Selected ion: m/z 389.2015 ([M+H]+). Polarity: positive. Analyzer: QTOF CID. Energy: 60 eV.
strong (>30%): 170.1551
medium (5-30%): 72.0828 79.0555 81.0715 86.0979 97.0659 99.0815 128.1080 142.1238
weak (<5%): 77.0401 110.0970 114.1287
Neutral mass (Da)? 388.1933. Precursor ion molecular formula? C20H29N4O2S+. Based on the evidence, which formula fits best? C20H28N4O2S. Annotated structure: O1CCCCC1CN(CCC)Cc1nnc(C(=O)Nc2ccc(C)cc2)s1. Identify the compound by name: N-(4-methylphenyl)-5-({[(oxan-2-yl)methyl](propyl)amino}methyl)-1,3,4-thiadiazole-2-carboxamide.
